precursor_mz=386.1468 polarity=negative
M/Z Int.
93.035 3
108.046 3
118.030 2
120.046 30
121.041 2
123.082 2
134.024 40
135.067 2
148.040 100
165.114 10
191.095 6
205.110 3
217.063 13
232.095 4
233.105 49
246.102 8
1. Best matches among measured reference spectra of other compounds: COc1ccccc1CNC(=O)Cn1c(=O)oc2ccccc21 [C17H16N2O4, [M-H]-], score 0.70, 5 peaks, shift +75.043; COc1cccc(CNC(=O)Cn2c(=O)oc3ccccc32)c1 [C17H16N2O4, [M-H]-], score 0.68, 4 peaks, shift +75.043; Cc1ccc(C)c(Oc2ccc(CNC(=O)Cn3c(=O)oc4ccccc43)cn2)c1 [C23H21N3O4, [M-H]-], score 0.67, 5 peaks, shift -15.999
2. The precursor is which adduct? [M+HCOO]-
3. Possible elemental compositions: C17H19N5O3 (-0.6 ppm), C17H27NO2S2 (+0.8 ppm), C9H21ClFN9O2 (-1.4 ppm), C12H20ClN9O (+1.9 ppm); 43 CHNOPSFCl formulas within 10 ppm
4. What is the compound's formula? C17H19N5O3
5. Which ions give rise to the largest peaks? 217.063 C11H9N2O3-, 165.114 C8H13N4-, 148.040 C8H6NO2-, 134.024 C7H4NO2-, 120.046 C7H6NO-
6. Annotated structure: CC(C)c1nnc2n1CCN(C(=O)Cn1c(=O)oc3ccccc31)C2
7. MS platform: Bruker timsTOF Pro 2
8. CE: 40 eV
9. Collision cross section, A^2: 194.2
